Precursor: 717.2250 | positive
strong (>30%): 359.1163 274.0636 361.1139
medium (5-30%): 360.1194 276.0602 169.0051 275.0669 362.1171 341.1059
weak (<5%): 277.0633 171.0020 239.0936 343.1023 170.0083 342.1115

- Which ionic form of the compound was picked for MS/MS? [2M+H]+
- Formula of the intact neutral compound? C19H19ClN2O3
- Exercise: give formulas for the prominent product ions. 359.1163 C19H20ClN2O3+; 341.1059 C19H18ClN2O2+; 274.0636 C15H13ClNO2+; 169.0051 C8H6ClO2+
- SMILES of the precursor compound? COc1ccc(Cl)cc1C(=O)Nc1cccc(CN2CCCC2=O)c1
- Which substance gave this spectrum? 5-chloro-2-methoxy-N-{3-[(2-oxopyrrolidin-1-yl)methyl]phenyl}benzamide
- MS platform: Bruker timsTOF Pro 2
- CE: 40 eV
- CCS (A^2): 241.8
